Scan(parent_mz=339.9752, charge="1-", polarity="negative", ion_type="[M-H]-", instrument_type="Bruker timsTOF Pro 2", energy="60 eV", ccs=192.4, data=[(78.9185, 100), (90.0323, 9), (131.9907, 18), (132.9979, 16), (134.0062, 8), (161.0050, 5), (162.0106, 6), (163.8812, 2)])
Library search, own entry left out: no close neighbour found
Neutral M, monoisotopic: 340.9834
Empirical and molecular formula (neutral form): C12H12BrN3O2S
Which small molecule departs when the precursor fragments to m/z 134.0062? C5H7BrN2O2
Structure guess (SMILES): O=C(Nc1cc(-c2ccc(Br)s2)n[nH]1)C1CCCO1
